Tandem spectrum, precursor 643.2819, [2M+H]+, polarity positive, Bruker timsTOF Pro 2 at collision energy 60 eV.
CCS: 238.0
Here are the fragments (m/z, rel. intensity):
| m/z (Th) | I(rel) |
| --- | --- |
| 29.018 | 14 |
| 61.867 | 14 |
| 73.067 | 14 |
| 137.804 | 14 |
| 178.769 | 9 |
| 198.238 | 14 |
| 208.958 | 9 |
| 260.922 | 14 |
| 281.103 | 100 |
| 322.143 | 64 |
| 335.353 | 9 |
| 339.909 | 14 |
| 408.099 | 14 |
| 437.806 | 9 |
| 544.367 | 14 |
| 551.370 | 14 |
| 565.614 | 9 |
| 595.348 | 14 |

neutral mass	321.1365
formula	C20H19NO3
fragments	322.143 C20H20NO3+
smiles	Cc1cccc(C)c1NC(=O)c1cc(=O)c2ccc(C)c(C)c2o1
name	N-(2,6-dimethylphenyl)-7,8-dimethyl-4-oxo-4H-chromene-2-carboxamide
